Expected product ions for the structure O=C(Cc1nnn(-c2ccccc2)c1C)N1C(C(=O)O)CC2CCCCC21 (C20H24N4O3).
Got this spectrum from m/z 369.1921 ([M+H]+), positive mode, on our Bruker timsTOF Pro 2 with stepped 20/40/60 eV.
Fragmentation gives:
strong (>30%): 144.0818 [C10H10N+] 369.1931 [C20H25N4O3+]
medium (5-30%): 124.1132 [C8H14N+] 146.0974 [C10H12N+] 150.0923 [C9H12NO+] 168.1031 [C9H14NO2+] 170.1185 [C9H16NO2+] 323.1880 [C19H23N4O+]
Ion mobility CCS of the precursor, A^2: 191.4
